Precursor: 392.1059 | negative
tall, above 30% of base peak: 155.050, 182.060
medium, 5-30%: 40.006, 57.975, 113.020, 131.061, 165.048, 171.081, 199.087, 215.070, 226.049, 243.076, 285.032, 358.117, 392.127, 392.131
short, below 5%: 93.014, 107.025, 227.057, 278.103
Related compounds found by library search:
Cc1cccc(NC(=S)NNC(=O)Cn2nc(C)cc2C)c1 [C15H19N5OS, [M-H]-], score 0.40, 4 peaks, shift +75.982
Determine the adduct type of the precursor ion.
[M-H]-
Exact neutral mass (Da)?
393.1147
Molecular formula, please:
C21H19N3O3S
Formula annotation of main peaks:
243.076 C13H11N2O3-, 226.049 C13H8NO3-, 199.087 C12H11N2O-, 165.048 C8H9N2S-, 107.025 C5H3N2O-, 57.975 CNS-, 40.006 CN2-
List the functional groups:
carboxylic acid, benzene ring, furan
Structure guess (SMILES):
Cc1cc(C(=O)O)ccc1-c1ccc(C=NNC(=S)NCc2ccccc2)o1
Instrument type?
Orbitrap ID-X, MSn scans merged into one pseudo-MS2
CE:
stepped or merged NCE 20/30/40/60
